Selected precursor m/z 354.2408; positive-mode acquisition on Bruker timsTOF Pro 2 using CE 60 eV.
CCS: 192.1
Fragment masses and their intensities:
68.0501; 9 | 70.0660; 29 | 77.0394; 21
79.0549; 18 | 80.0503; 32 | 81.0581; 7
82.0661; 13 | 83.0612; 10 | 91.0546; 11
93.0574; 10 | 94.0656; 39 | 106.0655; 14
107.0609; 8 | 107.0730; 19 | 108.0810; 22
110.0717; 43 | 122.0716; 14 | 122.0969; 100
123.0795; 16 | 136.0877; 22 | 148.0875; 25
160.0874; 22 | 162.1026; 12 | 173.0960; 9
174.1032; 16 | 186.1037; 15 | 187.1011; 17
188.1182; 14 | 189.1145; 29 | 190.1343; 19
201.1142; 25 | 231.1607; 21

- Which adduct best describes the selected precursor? [M+H]+
- What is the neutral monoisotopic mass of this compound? 353.2328
- Give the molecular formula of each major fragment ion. 122.0969 C8H12N+, 110.0717 C5H8N3+, 94.0656 C6H8N+, 80.0503 C5H6N+, 70.0660 C4H8N+
- What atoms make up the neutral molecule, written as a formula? C19H27N7
- RDBE: 10
- What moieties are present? tertiary amine, pyrrolidine
- Structure, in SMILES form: c1c(CN2CC(c3nc(C4CC4)n[nH]3)C(C3CC3)C2)nnn1C1CCC1
